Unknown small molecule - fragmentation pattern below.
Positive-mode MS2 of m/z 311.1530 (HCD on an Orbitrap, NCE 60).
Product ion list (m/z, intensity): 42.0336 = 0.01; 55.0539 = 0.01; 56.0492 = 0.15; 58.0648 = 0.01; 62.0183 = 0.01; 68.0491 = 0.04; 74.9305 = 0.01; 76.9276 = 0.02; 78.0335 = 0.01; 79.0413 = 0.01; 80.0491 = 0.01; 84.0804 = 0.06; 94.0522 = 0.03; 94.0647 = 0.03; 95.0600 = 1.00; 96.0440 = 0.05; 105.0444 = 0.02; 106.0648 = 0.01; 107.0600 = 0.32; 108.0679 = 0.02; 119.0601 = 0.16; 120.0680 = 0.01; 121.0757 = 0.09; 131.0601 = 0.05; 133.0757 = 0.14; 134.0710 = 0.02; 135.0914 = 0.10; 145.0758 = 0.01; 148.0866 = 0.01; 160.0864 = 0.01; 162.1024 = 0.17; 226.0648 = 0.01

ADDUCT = [M+H]+
FORMULA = C14H22N4O2S
SMILES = O=S(=O)(N1CCCCC1)N1CCN(c2ccccn2)CC1
